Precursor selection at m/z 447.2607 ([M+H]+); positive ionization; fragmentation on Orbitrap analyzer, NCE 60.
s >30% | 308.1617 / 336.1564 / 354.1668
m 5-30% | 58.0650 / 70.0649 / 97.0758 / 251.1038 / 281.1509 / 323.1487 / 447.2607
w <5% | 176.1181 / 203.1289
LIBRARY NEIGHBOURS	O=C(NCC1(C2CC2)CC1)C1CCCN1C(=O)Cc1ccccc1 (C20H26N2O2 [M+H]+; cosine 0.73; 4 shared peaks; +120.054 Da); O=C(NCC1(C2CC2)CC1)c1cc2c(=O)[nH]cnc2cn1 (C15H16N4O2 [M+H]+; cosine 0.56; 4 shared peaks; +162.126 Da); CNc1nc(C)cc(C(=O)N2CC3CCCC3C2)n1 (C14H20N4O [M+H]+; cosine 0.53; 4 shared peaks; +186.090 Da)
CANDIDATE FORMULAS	C15H36ClFN8O4 (+0.5 ppm), C24H30N8O (-1.9 ppm), C23H42O4S2 (+2.2 ppm), C20H41ClF2N2O2S (-2.5 ppm), C23H34F4N2O2 (-5.0 ppm); 52 CHNOPSFCl formulas within 5 ppm
FORMULA	C24H30N8O
SMILES	N1(c2ccc(Nc3ncc4cc5n(c4n3)C3(CCCCC3)CNC5=O)nc2)CCN(C)CC1
NAME	Trilaciclib
